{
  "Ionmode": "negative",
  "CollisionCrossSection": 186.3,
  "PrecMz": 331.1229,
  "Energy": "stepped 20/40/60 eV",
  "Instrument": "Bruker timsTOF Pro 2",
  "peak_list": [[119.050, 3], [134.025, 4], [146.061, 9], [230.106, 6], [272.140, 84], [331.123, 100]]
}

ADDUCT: [M-H]-
NEUTRAL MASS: 332.1307
FORMULA: C16H20N4O2S
PRECURSOR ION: C16H19N4O2S-
FRAGMENTS: 230.106 C13H14N2O2-, 146.061 C9H8NO-, 119.050 C8H7O-
GROUPS: methoxy; urea; benzene ring
SMILES: COc1ccc(C2CCCCCN2C(=O)Nc2nncs2)cc1
